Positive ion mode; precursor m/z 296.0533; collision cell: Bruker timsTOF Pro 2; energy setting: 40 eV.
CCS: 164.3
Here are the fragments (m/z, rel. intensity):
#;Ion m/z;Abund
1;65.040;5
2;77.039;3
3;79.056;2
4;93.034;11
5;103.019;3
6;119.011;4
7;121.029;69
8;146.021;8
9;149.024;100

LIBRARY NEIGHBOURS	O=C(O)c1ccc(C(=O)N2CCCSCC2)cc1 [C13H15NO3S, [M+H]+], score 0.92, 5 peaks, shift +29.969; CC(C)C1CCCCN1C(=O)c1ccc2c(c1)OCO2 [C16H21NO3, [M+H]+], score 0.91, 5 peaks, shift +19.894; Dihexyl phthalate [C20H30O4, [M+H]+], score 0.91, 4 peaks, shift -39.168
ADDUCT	[M+H]+
FORMULA	C14H8F3NO3
PRECURSOR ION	C14H9F3NO3+
GROUPS	carboxylic acid, amide, benzene ring, aryl fluoride
SMILES	O=C(O)c1cccc(C(=O)Nc2cc(F)c(F)cc2F)c1
